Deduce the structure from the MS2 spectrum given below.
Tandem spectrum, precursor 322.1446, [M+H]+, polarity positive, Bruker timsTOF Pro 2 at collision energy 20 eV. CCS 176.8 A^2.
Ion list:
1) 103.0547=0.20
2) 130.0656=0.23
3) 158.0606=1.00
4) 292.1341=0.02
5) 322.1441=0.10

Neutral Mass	321.1365
Fragments	158.0606 C10H8NO+; 130.0656 C9H8N+; 103.0547 C8H7+
Formula	C20H19NO3
Groups	benzene ring
Smiles	c1ccc(-c2nc(COc3ccc(C4CCOC4)cc3)co2)cc1
